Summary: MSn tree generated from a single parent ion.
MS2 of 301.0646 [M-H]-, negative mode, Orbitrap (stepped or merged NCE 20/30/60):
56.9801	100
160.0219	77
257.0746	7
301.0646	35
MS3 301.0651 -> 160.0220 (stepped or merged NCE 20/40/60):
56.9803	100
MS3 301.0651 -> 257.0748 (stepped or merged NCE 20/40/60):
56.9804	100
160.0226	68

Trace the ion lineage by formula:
C15H13N2O3S- -(C6H7NO3)-> C9H6NS-
C15H13N2O3S- -(CO2)-> C14H13N2OS-
{"formula": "C15H14N2O3S", "smiles": "O=C(O)C1CCN(C(=O)c2cc(-c3ccccc3)ns2)C1"}
